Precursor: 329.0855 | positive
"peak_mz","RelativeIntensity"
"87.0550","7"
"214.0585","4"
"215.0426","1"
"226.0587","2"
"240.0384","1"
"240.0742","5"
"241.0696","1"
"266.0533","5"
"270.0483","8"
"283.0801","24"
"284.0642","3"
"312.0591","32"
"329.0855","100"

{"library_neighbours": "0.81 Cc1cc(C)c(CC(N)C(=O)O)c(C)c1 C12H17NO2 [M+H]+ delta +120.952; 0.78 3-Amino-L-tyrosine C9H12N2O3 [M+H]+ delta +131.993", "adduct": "[M+H]+", "candidate_formulas": "C13H11F3N4O3 (-0.3 ppm), C12H18F2O6S (-3.0 ppm), C10H12F4N4O4 (-3.8 ppm); 43 CHNOPSFCl formulas within 5 ppm", "formula": "C13H11F3N4O3", "fragments": "312.0591 C13H9F3N3O3+, 284.0642 C12H9F3N3O2+, 283.0801 C12H10F3N4O+, 270.0483 C11H7F3N3O2+, 266.0533 C12H7F3N3O+, 240.0742 C11H9F3N3+, 214.0585 C9H7F3N3+, 87.0550 C3H7N2O+", "neutral_losses": "H3N (ammonia) to 312.0591, CH3NO (formamide (or NH3 + CO)) to 284.0642, CH2O2 (formic acid (or H2O + CO)) to 283.0801", "smiles": "C(N)(=O)CC(Nc1nc(C(F)(F)F)nc2ccccc12)C(=O)O", "instrument": "Orbitrap ID-X", "collision_energy": "NCE 20"}
